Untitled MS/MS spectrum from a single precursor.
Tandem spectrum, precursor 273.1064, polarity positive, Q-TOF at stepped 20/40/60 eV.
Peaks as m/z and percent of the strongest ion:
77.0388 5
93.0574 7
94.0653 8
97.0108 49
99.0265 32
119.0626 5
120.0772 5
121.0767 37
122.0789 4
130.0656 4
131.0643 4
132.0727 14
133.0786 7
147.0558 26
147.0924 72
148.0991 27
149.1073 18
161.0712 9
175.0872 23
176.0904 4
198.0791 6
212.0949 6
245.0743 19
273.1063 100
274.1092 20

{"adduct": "[M+H]+", "formula": "C15H16N2OS", "smiles": "O=C(Cc1cccs1)Nc1ccc2c(c1)CCCN2"}
